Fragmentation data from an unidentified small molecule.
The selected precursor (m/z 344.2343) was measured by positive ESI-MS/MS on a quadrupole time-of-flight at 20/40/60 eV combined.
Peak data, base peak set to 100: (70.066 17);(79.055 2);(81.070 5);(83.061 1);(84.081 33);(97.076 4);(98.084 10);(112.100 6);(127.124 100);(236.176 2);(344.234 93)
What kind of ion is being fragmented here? [M+H]+. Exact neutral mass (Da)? 343.2260. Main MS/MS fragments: 127.124 C7H15N2+; 84.081 C5H10N+; 70.066 C4H8N+. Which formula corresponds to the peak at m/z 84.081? C5H10N+. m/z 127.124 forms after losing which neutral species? C13H15NO2. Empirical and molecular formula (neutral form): C20H29N3O2. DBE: 8. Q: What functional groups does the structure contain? amide; tertiary amine; benzene ring; piperazine. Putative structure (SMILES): CN1CCN(CCOc2ccccc2NC(=O)C2CC=CCC2)CC1.
